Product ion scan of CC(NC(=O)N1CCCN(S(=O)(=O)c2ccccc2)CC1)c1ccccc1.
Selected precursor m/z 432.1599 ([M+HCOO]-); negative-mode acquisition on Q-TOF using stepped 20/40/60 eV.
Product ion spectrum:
> 342.0838, Intensität 3
> 272.1671, Intensität 4
> 272.1607, Intensität 2
> 239.0857, Intensität 100
> 156.0102, Intensität 6
> 141.0006, Intensität 6
> 91.9805, Intensität 4
CCS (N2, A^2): 194.6
